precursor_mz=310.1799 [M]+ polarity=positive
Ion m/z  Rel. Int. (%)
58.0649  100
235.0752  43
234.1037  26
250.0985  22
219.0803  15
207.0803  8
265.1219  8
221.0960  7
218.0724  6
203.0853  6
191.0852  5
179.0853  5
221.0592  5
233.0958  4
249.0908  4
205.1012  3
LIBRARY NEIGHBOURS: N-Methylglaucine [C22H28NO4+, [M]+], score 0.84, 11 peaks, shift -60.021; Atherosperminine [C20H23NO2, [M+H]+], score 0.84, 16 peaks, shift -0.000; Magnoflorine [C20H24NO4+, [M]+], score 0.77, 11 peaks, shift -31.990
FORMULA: C20H24NO2+
FRAGMENTS: 250.0985 C17H14O2+, 235.0752 C16H11O2+, 234.1037 C17H14O+, 219.0803 C16H11O+, 58.0649 C3H8N+
SMILES: C1c2ccccc2-c2c(OC)c(OC)cc3c2C1[N+](C)(C)CC3
NAME: N-Methylnuciferine
INSTRUMENT: Orbitrap ID-X
COLLISION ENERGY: NCE 60
